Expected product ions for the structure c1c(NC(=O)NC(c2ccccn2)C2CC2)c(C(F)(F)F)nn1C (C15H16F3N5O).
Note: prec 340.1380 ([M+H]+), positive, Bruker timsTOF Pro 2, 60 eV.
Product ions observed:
Major (> 30 %)	117.0581
Moderate (5–30 %)	130.0659; 132.0813 [C9H10N+]
Minor (≤ 5 %)	89.0394; 90.0470; 93.0578
